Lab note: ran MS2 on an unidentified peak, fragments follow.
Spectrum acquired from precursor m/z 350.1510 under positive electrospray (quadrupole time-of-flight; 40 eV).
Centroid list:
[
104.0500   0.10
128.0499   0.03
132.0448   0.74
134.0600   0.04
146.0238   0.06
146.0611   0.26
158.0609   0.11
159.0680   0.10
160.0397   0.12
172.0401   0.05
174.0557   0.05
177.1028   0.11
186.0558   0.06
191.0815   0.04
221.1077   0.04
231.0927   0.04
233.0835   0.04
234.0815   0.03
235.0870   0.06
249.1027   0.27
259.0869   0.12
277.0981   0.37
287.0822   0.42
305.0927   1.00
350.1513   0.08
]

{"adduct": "[M+H]+", "neutral_mass": "349.1426", "precursor_ion": "C20H20N3O3+", "fragments": "305.0927 C18H13N2O3+; 287.0822 C18H11N2O2+; 132.0448 C8H6NO+", "neutral_losses": "C2H7N (dimethylamine or ethylamine) to 305.0927", "formula": "C20H19N3O3", "rdbe": "13", "groups": "amide, benzene ring, pyridine", "smiles": "CN(C)C(=O)c1cccc(NC(=O)Cn2ccc(=O)c3ccccc32)c1"}
